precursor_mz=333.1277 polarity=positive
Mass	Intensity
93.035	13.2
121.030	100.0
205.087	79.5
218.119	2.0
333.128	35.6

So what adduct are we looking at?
[M+H]+
What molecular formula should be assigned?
C17H20N2O3S
Q: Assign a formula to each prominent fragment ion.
205.087 C12H13O3+; 121.030 C7H5O2+; 93.035 C6H5O+
What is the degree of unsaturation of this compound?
9
Top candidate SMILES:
c1(C)csc(N(C)C(=O)c2ccc(OC3CCOCC3)cc2)n1
Which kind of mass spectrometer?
Bruker timsTOF Pro 2
Energy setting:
stepped 20/40/60 eV
CCS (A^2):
185.6
